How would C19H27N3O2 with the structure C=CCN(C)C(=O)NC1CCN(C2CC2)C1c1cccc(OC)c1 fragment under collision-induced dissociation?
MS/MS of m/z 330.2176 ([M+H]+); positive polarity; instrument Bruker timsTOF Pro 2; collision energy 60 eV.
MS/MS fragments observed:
strong (>30%): 144.0575 127.0547 [C10H7+] 121.0654 [C8H9O+] 116.0624 [C9H8+] 115.0547 [C9H7+] 98.0605 [C5H8NO+] 91.0548 [C7H7+] 70.0660 [C4H8N+]
